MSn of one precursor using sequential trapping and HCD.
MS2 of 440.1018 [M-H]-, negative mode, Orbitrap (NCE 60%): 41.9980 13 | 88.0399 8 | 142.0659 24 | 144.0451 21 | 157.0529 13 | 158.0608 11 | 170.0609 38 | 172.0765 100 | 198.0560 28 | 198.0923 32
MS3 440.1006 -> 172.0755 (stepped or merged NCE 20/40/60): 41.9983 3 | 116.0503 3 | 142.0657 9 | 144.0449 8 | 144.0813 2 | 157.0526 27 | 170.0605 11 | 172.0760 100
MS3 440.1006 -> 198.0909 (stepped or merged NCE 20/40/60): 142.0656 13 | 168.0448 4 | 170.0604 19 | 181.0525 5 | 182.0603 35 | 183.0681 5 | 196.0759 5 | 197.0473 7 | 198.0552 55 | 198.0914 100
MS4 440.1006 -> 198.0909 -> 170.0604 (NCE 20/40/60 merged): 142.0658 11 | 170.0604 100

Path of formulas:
C22H19ClN3O5- -(C11H9ClN2O4)-> C11H10NO-
FORMULA: C22H20ClN3O5
SMILES: CC(NC(=O)C(Cc1cc(=O)[nH]c2ccccc12)NC(=O)c1ccc(Cl)cc1)C(=O)O
